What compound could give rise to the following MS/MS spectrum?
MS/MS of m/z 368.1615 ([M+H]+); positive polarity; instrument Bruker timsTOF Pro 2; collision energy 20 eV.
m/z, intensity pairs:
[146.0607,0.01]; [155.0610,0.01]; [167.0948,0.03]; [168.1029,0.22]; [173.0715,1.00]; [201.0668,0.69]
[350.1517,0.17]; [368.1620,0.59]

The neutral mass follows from [M+H]+ as 368.1615 - 1.0073 = 367.1542 Da.
Within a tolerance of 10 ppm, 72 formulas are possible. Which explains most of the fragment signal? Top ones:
C17H22FN3O5 -0.3 ppm, 100%
C13H21N9O2S +0.9 ppm, 100%
C20H21N3O4 +2.8 ppm, 100%
C10H19F2N9O4 +3.9 ppm, 99%
C15H22ClN7O2 +5.1 ppm, 100%
Result: C20H21N3O4 (+2.8 ppm, RDBE 12). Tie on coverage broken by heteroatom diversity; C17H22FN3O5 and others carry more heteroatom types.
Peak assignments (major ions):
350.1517 C20H20N3O3+, loss of water (H2O)
201.0668 C11H9N2O2+, loss of C9H13NO2
173.0715 C10H9N2O+, loss of C10H13NO3
168.1029 C9H14NO2+, loss of C11H8N2O2
Annotation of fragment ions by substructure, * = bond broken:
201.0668 *C(=O)Cc1nn(C)c(=O)c2ccccc12
173.0715 *Cc1nn(C)c(=O)c2ccccc12
168.1029 *Nc1cc(OC)c(OC)cc1C
Structure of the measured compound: N-(4,5-dimethoxy-2-methylphenyl)-2-(3-methyl-4-oxo-3,4-dihydrophthalazin-1-yl)acetamide, C20H21N3O4, c1(OC)cc(NC(=O)Cc2nn(C)c(=O)c3ccccc23)c(C)cc1OC.
